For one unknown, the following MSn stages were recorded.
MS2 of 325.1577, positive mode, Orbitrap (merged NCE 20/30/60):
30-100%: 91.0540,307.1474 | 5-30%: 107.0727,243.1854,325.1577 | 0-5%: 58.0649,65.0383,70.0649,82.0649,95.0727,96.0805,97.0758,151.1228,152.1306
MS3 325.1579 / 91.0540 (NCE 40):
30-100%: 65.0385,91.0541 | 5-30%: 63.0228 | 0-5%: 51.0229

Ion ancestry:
C16H25N2O3S+, minus C9H18N2O3S gives C7H7+
Ion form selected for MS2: [M+H]+. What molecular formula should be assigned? C16H24N2O3S. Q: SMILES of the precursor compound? O=S(=O)(Cc1ccccc1)N1CCN(CC(O)C2CC2)CC1. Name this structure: 1-cyclopropyl-2-(4-phenylmethanesulfonylpiperazin-1-yl)ethan-1-ol.
